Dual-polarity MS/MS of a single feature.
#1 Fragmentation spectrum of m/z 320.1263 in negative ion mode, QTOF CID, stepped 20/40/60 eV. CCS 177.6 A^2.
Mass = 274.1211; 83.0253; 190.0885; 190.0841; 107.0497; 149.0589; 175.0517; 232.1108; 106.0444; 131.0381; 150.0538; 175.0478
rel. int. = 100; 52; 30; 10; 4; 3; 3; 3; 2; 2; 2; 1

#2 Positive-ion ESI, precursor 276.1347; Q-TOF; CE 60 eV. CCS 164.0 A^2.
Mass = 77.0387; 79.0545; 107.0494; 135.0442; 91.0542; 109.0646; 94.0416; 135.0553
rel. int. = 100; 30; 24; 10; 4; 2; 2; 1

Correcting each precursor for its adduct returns 275.1281 from 320.1263 as [M+HCOO]-, 275.1274 from 276.1347 as [M+H]+.
FORMULA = C14H17N3O3
FRAGMENTS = from the [M+HCOO]- precursor, 274.1211 C14H16N3O3-, 190.0885 C11H12NO2-, 107.0497 C7H7O-, 83.0253 C3H3N2O-
SMILES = c1(O)cc(C(=O)NC(C)(C)c2noc(C)n2)ccc1C
